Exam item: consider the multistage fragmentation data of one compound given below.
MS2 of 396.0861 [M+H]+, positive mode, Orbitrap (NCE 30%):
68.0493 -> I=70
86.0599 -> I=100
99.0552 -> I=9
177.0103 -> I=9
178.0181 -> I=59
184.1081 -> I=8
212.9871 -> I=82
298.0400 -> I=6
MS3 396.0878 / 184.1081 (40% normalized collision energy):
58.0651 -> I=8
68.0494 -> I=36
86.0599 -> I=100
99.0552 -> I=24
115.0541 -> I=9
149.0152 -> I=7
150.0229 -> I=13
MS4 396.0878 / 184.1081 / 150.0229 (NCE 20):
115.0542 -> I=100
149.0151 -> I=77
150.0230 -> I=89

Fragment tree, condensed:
C18H20Cl2N3O3+, minus C10H6Cl2O gives C8H14N3O2+
Best-fit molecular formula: C18H19Cl2N3O3. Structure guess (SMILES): CCc1nnc(C2CC(O)CN2C(=O)C2CC2c2ccc(Cl)cc2Cl)o1.
